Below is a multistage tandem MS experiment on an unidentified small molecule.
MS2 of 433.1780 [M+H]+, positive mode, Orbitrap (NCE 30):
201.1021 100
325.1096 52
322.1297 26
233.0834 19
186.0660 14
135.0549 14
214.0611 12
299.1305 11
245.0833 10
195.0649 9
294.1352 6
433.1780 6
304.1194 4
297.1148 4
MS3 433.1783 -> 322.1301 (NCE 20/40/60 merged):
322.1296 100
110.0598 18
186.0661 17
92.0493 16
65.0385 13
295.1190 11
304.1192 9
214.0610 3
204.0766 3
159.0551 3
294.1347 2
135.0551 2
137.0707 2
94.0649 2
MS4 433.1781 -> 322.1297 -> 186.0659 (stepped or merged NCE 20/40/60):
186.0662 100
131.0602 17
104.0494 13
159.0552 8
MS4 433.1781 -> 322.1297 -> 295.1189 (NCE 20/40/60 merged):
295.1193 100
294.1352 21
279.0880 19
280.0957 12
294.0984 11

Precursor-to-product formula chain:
C23H22FN6O2+ -(C6H6FN)-> C17H16N5O2+ -(C7H8N2O)-> C10H8N3O+
C23H22FN6O2+ -(C6H6FN)-> C17H16N5O2+ -(CHN)-> C16H15N4O2+
- Suggest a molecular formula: C23H21FN6O2
- Proposed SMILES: n1cnc(N2CCCC(C(=O)Nc3cccc(C)n3)C2)c2c(-c3ccc(F)cc3)noc12
